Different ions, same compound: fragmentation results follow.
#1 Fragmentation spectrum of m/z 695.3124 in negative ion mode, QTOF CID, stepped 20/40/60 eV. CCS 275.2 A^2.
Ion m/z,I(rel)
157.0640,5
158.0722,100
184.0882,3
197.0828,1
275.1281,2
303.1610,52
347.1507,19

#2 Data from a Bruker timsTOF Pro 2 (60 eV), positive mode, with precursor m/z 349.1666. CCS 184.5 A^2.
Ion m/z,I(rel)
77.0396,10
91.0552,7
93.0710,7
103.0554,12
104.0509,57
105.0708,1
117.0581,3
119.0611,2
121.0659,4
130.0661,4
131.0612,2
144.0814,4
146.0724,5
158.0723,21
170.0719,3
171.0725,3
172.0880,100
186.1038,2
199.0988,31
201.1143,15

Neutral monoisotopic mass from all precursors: 348.1598 from 695.3124 as [2M-H]-; 348.1593 from 349.1666 as [M+H]+.
Molecular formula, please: C20H20N4O2. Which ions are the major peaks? from the [2M-H]- precursor, 347.1507 C20H19N4O2-, 303.1610 C19H19N4-, 158.0722 C9H8N3-, 157.0640 C11H9O-. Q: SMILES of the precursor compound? Cc1ccccc1C(C(=O)O)N1CCn2c(nnc2-c2ccccc2)C1.
